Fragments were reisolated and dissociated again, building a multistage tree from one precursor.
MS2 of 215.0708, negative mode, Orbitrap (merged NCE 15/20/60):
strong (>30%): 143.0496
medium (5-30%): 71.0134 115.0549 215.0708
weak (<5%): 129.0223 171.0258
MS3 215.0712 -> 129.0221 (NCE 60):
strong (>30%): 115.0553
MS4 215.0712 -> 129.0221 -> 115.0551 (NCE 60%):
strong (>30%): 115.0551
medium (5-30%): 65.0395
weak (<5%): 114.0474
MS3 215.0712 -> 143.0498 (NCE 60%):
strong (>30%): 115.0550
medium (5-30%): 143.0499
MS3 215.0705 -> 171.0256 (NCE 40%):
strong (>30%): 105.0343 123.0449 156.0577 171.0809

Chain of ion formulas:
C13H11O3- -(C3H4O2)-> C10H7O-
ADDUCT: [M-H]-
FORMULA: C13H12O3
SMILES: CC(Oc1ccc2ccccc2c1)C(=O)O
NAME: (2S)-2-(naphthalen-2-yloxy)propanoic acid
